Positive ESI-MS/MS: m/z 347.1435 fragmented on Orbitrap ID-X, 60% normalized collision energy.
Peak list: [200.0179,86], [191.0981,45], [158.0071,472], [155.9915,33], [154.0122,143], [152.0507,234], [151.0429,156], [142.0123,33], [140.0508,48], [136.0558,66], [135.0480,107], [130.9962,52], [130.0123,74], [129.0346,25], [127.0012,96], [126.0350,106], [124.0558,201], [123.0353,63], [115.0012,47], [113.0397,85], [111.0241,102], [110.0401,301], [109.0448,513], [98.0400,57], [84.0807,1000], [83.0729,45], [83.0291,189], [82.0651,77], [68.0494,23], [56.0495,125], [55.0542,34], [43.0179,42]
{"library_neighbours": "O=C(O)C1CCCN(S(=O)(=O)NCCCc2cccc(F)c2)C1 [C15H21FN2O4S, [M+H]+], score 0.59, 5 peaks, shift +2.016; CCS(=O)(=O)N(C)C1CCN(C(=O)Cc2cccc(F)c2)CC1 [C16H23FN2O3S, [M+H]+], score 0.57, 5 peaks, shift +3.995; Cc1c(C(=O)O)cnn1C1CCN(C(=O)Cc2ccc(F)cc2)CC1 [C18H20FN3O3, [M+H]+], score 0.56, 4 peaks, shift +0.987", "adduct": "[M+H]+", "candidate_formulas": "C15H23FN2O4S (-0.1 ppm), C9H24FN6O3PS (+2.9 ppm), C17H24ClFO4 (+4.4 ppm), C17H25Cl2FN2 (-4.8 ppm); 39 CHNOPSFCl formulas within 5 ppm", "formula": "C15H23FN2O4S", "fragments": "158.0071 C6H5FNOS+, 152.0507 C8H7FNO+, 110.0401 C6H5FN+, 109.0448 C7H6F+, 84.0807 C5H10N+", "diagnostic_ions": "109.0448 = fluorobenzyl; 84.0807 = tetrahydropyridinium (piperidine type)", "smiles": "CCOC1CCCN(S(=O)(=O)c2cc(F)ccc2NCCO)C1"}
